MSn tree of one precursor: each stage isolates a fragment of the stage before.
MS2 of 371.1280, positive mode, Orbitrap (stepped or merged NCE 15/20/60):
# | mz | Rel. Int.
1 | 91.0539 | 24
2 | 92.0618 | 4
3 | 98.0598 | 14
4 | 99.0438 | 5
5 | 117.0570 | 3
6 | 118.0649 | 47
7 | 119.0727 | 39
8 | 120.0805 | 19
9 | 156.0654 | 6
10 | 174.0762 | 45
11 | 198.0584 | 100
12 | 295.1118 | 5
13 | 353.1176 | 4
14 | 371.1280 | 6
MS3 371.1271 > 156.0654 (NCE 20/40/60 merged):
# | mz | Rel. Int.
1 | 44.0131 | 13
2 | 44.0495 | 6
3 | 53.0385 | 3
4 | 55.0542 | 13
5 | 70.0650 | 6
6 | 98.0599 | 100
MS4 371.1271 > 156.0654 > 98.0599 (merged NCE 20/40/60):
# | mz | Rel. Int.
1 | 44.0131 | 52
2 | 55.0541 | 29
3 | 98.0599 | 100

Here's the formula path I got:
C16H23N2O6S+ -(C9H13NO3S)-> C7H10NO3+ -(C2H2O2)-> C5H8NO+
What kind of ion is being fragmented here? [M+H]+. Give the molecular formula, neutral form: C16H22N2O6S. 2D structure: CC(NC(=O)C1(C(=O)O)CCOCC1)c1cccc(NS(C)(=O)=O)c1.
